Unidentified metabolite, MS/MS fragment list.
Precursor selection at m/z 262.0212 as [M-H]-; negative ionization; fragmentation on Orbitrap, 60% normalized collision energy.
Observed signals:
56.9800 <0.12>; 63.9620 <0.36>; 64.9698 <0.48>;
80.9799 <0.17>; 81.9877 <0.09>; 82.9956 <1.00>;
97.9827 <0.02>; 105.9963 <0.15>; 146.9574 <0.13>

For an [M-H]- ion, the uncharged species has mass 262.0212 + 1.0073 = 263.0285 Da.
The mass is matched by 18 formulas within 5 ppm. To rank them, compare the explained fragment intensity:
C9H13NO4S2 -0.5 ppm, 100%
C7H7F2N5O2S -1.4 ppm, 95%
C8H11FN3O2PS -3.4 ppm, 95%
C6H11F2NO6S +3.7 ppm, 93%
C12H10ClN3S +0.3 ppm, 55%
With C9H13NO4S2, the peak at m/z 146.9574 becomes C4H3O2S2-; with C7H7F2N5O2S it stays unassigned.
The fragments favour C9H13NO4S2 (-0.5 ppm; RDBE 4).
Diagnostic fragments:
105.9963 C2H4NO2S-, loss of C7H8O2S
82.9956 C4H3S-, loss of C5H9NO4S
80.9799 C4HS-, loss of C5H11NO4S
64.9698 HO2S-, loss of C9H11NO2S
63.9620 O2S-, loss of C9H12NO2S
Fragment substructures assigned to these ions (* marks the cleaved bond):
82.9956 *c1csc(*)c1
80.9799 *c1csc(*)c1
The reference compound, CCN(CC)S(=O)(=O)c1csc(C(=O)O)c1, has the formula C9H13NO4S2.
